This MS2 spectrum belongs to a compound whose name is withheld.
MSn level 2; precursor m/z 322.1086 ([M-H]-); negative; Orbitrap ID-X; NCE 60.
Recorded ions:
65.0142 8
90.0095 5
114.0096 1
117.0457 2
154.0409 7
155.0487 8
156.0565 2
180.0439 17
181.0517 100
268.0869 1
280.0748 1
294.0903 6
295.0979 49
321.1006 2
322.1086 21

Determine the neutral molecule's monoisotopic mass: 323.1171. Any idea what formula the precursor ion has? C20H12N5-. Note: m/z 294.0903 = C19H10N4-. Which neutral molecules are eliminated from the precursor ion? CHN (hydrogen cyanide) to 295.0979. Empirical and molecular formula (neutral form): C20H13N5. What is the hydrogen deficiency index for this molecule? 17. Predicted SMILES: Cc1ccc(-c2c(C#N)c(N)n3c(nc4ccccc43)c2C#N)cc1. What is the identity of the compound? iFSP1.
